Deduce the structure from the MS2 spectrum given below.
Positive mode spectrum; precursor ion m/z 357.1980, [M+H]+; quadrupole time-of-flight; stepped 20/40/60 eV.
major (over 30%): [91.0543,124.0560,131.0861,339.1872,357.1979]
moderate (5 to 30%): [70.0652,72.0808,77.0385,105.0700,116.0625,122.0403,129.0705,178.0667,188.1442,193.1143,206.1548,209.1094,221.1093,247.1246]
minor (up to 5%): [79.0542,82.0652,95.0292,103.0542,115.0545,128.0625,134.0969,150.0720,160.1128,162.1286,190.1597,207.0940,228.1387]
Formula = C21H25FN2O2
Smiles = c1(CCC(O)CN(C)C2CCN(c3ccccc3F)C2=O)ccccc1
